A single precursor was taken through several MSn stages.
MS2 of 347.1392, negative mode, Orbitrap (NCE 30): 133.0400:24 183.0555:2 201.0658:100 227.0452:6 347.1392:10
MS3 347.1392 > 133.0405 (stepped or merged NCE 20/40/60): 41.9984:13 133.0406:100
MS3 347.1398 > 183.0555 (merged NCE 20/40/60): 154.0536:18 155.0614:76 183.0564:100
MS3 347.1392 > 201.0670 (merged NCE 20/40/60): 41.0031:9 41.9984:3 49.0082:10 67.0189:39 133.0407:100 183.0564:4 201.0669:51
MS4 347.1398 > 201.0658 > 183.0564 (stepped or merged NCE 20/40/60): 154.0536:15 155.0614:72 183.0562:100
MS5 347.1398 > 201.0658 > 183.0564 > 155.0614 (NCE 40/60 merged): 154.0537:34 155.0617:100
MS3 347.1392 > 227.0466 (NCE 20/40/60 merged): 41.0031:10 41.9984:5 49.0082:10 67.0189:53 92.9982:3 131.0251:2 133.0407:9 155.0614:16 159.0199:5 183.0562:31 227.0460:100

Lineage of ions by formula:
C21H19N2O3- -(C14H14O2)-> C7H5N2O-
C21H19N2O3- -(C10H12O2)-> C11H7N2O-
C21H19N2O3- -(C10H10O)-> C11H9N2O2- -(H2O)-> C11H7N2O- -(CO)-> C10H7N2-
C21H19N2O3- -(C9H12)-> C12H7N2O3-
ADDUCT	[M-H]-
FORMULA	C21H20N2O3
SMILES	CCC(C(=O)Nc1ccccc1NC(=O)c1ccco1)c1ccccc1
